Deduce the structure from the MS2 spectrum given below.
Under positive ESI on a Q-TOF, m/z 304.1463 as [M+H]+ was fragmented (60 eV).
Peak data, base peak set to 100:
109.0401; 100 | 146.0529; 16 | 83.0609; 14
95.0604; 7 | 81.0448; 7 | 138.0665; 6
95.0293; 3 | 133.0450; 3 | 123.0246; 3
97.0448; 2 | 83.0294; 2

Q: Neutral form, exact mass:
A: 303.1383
Q: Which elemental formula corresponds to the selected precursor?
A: C16H19FN3O2+
Q: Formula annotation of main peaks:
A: 146.0529 C10H7F+, 138.0665 C6H8N3O+, 109.0401 C5H5N2O+, 95.0293 C6H4F+, 83.0609 C4H7N2+, 81.0448 C4H5N2+
Q: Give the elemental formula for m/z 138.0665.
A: C6H8N3O+
Q: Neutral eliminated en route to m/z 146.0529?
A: C6H12N3O2
Q: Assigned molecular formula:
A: C16H18FN3O2
Q: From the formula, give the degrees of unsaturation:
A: 9
Q: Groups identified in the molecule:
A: amide; benzene ring; pyrazole; aryl fluoride
Q: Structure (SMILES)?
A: Cn1nccc1C(=O)NCC1CCOC1c1ccc(F)cc1
